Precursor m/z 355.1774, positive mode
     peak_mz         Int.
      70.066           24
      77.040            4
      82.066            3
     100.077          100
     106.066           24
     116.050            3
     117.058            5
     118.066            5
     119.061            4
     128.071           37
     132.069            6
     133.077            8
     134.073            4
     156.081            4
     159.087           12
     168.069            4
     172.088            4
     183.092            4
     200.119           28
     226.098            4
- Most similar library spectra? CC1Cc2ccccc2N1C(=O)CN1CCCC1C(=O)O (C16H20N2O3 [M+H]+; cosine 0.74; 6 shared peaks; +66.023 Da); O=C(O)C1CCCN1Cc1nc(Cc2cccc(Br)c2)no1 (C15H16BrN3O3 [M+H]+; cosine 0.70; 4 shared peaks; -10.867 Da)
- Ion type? [M+H]+
- Formula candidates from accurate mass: C19H22N4O3 (+2.6 ppm), C14H28F2N4S2 (-6.3 ppm), C14H22F4N4O2 (+6.3 ppm), C24H22N2O (-8.7 ppm); 50 CHNOPSFCl formulas within 10 ppm
- Formula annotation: C19H22N4O3
- Resolved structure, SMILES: O=C(CN1CCCC1C(=O)O)Nc1cc(C2CC2)nn1-c1ccccc1
- Instrument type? Bruker timsTOF Pro 2
- Collision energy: 60 eV
- CCS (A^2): 184.5
